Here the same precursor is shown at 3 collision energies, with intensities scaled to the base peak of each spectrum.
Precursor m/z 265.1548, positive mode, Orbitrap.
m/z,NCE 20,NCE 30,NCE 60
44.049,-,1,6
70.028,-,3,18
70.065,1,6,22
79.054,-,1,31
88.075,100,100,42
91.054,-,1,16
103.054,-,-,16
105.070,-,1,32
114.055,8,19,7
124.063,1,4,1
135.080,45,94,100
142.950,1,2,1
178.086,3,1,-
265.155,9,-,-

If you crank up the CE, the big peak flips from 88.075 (C4H10NO+) to 135.080 (C9H11O+).
ADDUCT: [M+H]+
FORMULA: C14H20N2O3
SMILES: COc1cc(C)cc(CNC(=O)N2CCOCC2)c1
